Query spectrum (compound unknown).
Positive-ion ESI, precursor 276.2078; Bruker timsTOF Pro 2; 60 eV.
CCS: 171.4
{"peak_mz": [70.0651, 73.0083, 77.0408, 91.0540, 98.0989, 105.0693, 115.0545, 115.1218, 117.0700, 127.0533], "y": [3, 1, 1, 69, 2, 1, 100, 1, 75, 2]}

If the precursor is [M+H]+, then M = 276.2078 - 1.0073 = 275.2005 Da.
Note: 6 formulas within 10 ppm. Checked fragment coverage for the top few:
C13H26FN3O2 -1.4 ppm, 2%
C16H25N3O +2.8 ppm, 98%
C14H30NO2P -3.2 ppm, 2%
C9H22FN9 +8.4 ppm, 2%
C13H29N3OS -9.5 ppm, 2%
The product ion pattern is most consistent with C16H25N3O (mass error +2.8 ppm, RDBE 6).
Diagnostic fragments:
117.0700 C9H9+, loss of C7H17N3O
115.0545 C9H7+, loss of C7H19N3O
91.0540 C7H7+, loss of C9H19N3O; benzyl/tropylium
Fragments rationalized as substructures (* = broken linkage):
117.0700 *CCC(*)c1ccccc1
115.0545 *CCC(*)c1ccccc1
91.0540 *C(*)c1ccccc1
Final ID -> CC1CN(C(=O)CCC(N)c2ccccc2)CC(C)N1 | C16H25N3O
